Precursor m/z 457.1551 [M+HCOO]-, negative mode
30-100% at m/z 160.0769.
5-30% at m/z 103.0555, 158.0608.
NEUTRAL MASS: 412.1554
CANDIDATE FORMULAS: C23H25ClN2O3 (+3.7 ppm), C17H23F2N6O2P (-4.7 ppm), C17H26ClN6O2P (+6.2 ppm), C17H25F4N2O3P (+7.3 ppm); 159 CHNOPSFCl formulas within 10 ppm
FORMULA: C23H25ClN2O3
SMILES: CN1CC(C(=O)NCC2(c3ccc(Cl)cc3)CCOCC2)c2ccccc2C1=O
INSTRUMENT: Bruker timsTOF Pro 2
COLLISION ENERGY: 40 eV
CCS: 205.0
